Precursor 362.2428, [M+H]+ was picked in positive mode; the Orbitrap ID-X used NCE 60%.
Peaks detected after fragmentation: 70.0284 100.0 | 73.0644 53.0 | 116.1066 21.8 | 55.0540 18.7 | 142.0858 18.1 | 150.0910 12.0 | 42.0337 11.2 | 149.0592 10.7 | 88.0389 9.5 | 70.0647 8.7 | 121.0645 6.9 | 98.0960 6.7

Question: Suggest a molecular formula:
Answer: C20H31N3O3
Question: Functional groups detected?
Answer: methoxy, tertiary amine, urea, benzene ring, morpholine, pyrrolidine
Question: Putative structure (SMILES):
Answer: COc1ccc(C(CNC(=O)N2CCOC(C)(C)C2)N2CCCC2)cc1
